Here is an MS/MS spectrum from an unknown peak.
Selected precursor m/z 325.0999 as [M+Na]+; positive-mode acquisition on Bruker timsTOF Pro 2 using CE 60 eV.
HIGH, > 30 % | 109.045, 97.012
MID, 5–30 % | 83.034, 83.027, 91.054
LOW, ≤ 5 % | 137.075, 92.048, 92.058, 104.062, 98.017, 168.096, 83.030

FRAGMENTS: 137.075 C4H13N2OS+; 109.045 C7H6F+; 92.048 C4H7NNa+; 91.054 C7H7+
FORMULA: C13H19FN2O3S
SMILES: CCNC(=O)CN(CC)S(=O)(=O)Cc1ccccc1F
